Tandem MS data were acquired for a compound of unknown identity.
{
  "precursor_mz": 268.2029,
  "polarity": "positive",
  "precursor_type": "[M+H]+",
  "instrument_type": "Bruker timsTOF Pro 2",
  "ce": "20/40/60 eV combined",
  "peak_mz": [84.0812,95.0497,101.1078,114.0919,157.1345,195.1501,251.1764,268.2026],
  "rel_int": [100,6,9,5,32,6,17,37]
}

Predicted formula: C14H25N3O2
2D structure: CCC(=O)N1CCCN(C(=O)C2(N)CCCC2)CC1
